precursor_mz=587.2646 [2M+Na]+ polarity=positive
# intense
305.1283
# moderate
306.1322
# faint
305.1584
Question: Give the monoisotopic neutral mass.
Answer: 282.1380
Question: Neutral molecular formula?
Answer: C14H19FN2O3
Question: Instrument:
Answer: Bruker timsTOF Pro 2
Question: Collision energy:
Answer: 20 eV
Question: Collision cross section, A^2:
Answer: 213.5
